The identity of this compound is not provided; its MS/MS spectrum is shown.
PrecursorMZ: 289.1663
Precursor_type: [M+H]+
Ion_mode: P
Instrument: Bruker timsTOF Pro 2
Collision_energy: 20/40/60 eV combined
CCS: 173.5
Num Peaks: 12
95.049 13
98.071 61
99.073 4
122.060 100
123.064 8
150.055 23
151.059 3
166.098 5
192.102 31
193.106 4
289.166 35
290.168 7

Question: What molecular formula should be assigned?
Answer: C15H20N4O2
Question: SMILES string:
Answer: C(C)(CC(=O)Nc1ccc(OC)cc1)n1nc(C)nc1C
